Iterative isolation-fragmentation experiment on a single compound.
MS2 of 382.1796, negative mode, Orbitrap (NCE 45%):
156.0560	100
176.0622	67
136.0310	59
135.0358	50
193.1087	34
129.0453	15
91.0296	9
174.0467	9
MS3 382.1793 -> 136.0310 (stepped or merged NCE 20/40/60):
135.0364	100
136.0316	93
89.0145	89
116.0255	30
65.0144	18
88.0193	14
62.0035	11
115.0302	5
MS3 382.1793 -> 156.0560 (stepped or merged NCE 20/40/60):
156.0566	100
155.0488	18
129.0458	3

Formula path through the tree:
C19H21FN7O- -(C13H18N4O)-> C6H3FN3-
C19H21FN7O- -(C10H15FN4O)-> C9H6N3-
Adduct: [M-H]-
Formula: C19H22FN7O
Smiles: C1CN(c2nc(C(=O)N(C)C)nc(C)c2C)CC1Nc1ncc(C#N)cc1F
